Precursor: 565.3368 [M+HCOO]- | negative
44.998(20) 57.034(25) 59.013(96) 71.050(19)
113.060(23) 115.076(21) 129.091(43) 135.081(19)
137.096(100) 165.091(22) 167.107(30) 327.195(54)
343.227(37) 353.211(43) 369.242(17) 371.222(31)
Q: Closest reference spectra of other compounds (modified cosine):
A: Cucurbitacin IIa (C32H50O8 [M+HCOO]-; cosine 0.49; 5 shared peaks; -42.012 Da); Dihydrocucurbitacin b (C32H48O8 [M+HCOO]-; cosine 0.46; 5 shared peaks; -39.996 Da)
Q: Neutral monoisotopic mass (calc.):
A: 520.3400
Q: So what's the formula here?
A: C30H48O7
Q: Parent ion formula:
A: C31H49O9-
Q: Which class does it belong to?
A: Steroids and steroid derivatives
Q: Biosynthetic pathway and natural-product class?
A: Terpenoids > Triterpenoids > Cucurbitane triterpenoids
Q: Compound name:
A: Cucurbitacin IIb
Q: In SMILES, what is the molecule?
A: C1(=O)CC2(C)C(C(C)(O)C(=O)CCC(C)(C)O)C(O)CC2(C)C2CC=C3C(CC(O)C(O)C3(C)C)C12C
Q: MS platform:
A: Orbitrap ID-X
Q: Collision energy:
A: NCE 60%
